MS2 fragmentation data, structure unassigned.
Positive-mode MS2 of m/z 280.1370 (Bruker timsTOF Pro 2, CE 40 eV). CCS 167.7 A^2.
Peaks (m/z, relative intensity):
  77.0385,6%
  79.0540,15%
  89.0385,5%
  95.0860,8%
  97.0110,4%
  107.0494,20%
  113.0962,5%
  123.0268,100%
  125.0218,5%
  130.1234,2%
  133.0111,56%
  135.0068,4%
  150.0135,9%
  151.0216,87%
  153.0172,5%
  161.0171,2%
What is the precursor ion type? [M+H]+. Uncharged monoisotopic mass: 279.1293. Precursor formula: C15H22NO2S+. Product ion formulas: 151.0216 C8H7OS+, 133.0111 C8H5S+, 123.0268 C7H7S+, 107.0494 C7H7O+, 79.0540 C6H7+. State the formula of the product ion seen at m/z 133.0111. C8H5S+. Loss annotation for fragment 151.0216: C7H15NO. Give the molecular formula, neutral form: C15H21NO2S. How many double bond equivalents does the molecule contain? 6. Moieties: amide; thiophene. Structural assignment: CC(NC(=O)C1CC1c1ccsc1)C1CCOCC1.
